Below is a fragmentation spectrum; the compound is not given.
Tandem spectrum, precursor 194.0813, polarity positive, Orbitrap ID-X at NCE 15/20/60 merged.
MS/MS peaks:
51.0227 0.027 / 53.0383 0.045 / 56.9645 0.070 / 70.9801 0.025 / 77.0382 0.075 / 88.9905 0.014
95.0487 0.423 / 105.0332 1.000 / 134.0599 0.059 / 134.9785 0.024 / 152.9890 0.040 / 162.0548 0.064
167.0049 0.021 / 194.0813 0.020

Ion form [M+H]+; neutral M computed as 194.0813 - 1.0073 = 193.0740.
Note: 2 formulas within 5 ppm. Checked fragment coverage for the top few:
C10H11NO3 +0.7 ppm, 90%
C8H13F2NS +1.8 ppm, 4%
No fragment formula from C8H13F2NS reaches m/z 105.0332, yet C10H11NO3 explains it as C7H5O+.
We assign C10H11NO3, which fits the MS/MS peaks best (+0.7 ppm; RDBE = 6).
Which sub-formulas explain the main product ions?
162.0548 C9H8NO2+, loss of CH4O
134.0599 C8H8NO+, loss of C2H4O2
105.0332 C7H5O+, loss of C3H7NO2; benzoyl
77.0382 C6H5+, loss of C4H7NO3; phenyl
These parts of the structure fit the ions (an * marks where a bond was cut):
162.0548 *C(=O)C(*)NC(=O)c1ccccc1
134.0599 *C(*)NC(=O)c1ccccc1
105.0332 *C(=O)c1ccccc1
77.0382 *c1ccccc1
Answer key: N-Benzoyl-DL-alanine (C10H11NO3); SMILES C(=O)(NC(C)C(=O)O)c1ccccc1
Exact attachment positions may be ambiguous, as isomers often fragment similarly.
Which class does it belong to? Benzene and substituted derivatives
